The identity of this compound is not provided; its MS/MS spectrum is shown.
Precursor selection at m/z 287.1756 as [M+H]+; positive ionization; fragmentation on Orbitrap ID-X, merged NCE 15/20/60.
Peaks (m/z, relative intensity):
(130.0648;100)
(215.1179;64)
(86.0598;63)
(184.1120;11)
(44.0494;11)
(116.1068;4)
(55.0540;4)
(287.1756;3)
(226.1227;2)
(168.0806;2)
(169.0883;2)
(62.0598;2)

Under [M+H]+, neutral M equals 287.1756 - 1.0073 = 286.1683 Da.
Filtering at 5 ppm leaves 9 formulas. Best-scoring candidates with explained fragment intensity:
C8H24FN6O2P +0.3 ppm, 62%
C17H22N2O2 +0.7 ppm, 100%
C7H20F2N8O2 +2.1 ppm, 62%
Selected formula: C17H22N2O2 (error +0.7 ppm, RDBE 8).
Main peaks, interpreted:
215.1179 C13H15N2O+, loss of C4H8O
130.0648 C9H8N+, loss of C8H15NO2; indolylmethyl (quinolinium)
116.1068 C6H14NO+, loss of C11H9NO
86.0598 C4H8NO+, loss of C13H15NO
55.0540 C4H7+, loss of C13H16N2O2
44.0494 C2H6N+, loss of C15H17NO2
Substructures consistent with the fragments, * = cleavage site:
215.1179 *CCNC(=O)CCc1c[nH]c2ccccc12
130.0648 *Cc1c[nH]c2ccccc12
116.1068 *NCCOCC(=C)C
55.0540 *CC(=C)C
Best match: C=C(C)COCCNC(=O)CCc1c[nH]c2ccccc12 [C17H22N2O2]
